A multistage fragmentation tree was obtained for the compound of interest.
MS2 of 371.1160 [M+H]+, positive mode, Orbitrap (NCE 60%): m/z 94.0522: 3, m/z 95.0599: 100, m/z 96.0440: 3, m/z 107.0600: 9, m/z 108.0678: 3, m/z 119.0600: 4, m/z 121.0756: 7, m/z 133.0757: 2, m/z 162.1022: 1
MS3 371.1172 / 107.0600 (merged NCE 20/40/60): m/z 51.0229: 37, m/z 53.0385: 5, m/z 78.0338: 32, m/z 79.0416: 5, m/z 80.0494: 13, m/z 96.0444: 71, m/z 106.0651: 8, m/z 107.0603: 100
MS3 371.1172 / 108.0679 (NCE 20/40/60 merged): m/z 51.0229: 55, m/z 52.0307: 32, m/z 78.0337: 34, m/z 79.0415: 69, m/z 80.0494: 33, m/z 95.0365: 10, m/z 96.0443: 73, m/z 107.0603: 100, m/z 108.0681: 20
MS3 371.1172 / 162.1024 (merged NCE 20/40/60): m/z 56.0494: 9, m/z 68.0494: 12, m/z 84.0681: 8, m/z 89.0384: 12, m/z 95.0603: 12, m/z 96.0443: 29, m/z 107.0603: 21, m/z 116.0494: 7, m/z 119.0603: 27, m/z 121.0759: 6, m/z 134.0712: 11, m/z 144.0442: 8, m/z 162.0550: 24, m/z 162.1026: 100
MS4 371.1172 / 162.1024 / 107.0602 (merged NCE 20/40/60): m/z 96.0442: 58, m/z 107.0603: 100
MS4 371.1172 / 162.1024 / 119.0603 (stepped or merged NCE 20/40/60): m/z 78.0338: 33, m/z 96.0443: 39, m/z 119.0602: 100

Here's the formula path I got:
C18H19N4O3S+, minus C12H12N2O3S gives C6H7N2+
C18H19N4O3S+, minus C12H11N2O3S gives C6H8N2+
C18H19N4O3S+, minus C9H7NO3S gives C9H12N3+, minus C3H5N gives C6H7N2+
C18H19N4O3S+, minus C9H7NO3S gives C9H12N3+, minus C2H5N gives C7H7N2+
Q: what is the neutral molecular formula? C18H18N4O3S
Putative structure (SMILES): O=c1ccc2cc(S(=O)(=O)N3CCN(c4ccccn4)CC3)ccc2[nH]1
Can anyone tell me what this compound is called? 6-{[4-(PYRIDIN-2-YL)PIPERAZIN-1-YL]SULFONYL}-1,2-DIHYDROQUINOLIN-2-ONE
